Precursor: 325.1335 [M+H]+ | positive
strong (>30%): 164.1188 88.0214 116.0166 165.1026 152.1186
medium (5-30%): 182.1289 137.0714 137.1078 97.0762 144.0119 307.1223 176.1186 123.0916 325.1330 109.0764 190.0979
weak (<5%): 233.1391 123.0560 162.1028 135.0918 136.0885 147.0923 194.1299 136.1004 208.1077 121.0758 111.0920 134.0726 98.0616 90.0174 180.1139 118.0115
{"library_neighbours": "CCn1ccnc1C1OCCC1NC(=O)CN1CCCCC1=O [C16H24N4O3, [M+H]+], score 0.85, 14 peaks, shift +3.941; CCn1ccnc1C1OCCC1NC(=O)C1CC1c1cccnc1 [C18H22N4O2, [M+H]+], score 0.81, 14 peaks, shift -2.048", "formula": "C14H20N4O3S", "fragments": "164.1188 C9H14N3+; 116.0166 C4H6NOS+; 88.0214 C3H6NS+", "smiles": "CCn1ccnc1C1OCCC1NC(=O)CN1CSCC1=O", "instrument": "Bruker timsTOF Pro 2", "collision_energy": "40 eV", "ccs": "173.6"}
